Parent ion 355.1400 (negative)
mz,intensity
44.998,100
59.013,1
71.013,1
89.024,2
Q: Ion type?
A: [M+HCOO]-
Q: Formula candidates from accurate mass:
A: C12H18F4N4O (+0.4 ppm), C16H22O6 (+0.5 ppm), C12H19ClN8 (-1.0 ppm); 19 CHNOPSFCl formulas within 5 ppm
Q: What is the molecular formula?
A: C16H22O6
Q: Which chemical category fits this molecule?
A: Fatty Acyls
Q: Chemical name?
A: (2R,3R,4S,5S,6R)-2-[(E)-dec-8-en-4,6-diynoxy]-6-(hydroxymethyl)oxane-3,4,5-triol
Q: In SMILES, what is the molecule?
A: CC=CC#CC#CCCCOC1OC(CO)C(O)C(O)C1O
Q: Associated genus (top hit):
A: Aster
Q: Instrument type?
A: Orbitrap ID-X
Q: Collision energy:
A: NCE 20
